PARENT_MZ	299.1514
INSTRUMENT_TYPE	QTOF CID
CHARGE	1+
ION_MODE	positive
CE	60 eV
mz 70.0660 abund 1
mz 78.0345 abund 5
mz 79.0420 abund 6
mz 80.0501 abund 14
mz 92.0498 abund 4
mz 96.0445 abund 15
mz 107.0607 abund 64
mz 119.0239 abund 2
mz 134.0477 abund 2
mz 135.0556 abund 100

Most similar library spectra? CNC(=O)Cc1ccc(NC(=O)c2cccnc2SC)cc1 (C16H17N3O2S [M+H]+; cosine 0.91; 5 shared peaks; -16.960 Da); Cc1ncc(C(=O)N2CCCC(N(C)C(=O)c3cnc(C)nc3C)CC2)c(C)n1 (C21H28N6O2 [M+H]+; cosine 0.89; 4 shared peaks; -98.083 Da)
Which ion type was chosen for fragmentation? [M+H]+
Which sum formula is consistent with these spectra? C16H18N4O2
Annotate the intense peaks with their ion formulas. 135.0556 C7H7N2O+; 107.0607 C6H7N2+; 96.0445 C5H6NO+
Proposed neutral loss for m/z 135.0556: C9H12N2O
Functional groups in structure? urea; pyridine; pyrrolidine
Proposed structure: Cc1ccncc1NC(=O)N1CCC(Oc2cccnc2)C1
